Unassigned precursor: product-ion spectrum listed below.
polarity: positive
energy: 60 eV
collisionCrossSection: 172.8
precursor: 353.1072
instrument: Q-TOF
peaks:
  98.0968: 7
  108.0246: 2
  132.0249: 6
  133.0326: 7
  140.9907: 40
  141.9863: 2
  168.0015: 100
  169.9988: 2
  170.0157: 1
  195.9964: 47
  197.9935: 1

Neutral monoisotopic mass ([M+H]+): 353.1072 - 1.0073 = 352.0999 Da
Elemental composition C17H18ClFN2O3 (+2.6 ppm, RDBE 9), picked from 111 formulas within 10 ppm.
Working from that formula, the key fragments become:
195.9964 C9H4ClFNO+, loss of C8H15NO2
168.0015 C8H4ClFN+, loss of C9H15NO3
98.0968 C6H12N+, loss of C11H7ClFNO3
Fragment-to-structure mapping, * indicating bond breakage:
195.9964 *c1onc(-c2c(F)cccc2Cl)c1*
98.0968 *C1CCCC1N(*)C
Best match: 3-(2-chloro-6-fluorophenyl)-N-[(1R,2R)-2-hydroxycyclopentyl]-N,5-dimethyl-1,2-oxazole-4-carboxamide (C17H18ClFN2O3), SMILES Cc1onc(-c2c(F)cccc2Cl)c1C(=O)N(C)C1CCCC1O
